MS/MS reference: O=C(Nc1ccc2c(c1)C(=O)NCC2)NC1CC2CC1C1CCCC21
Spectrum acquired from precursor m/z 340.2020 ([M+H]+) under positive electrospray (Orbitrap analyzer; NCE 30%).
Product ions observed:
S (>30%): m/z 135.117 [C10H15+],189.066 [C10H9N2O2+],206.093 [C10H12N3O2+]
M (5-30%): m/z 67.054 [C5H7+],152.143 [C10H18N+],163.087 [C9H11N2O+],340.203 [C20H26N3O2+]
W (<5%): m/z 93.070 [C7H9+],107.085 [C8H11+],191.118 [C11H15N2O+]
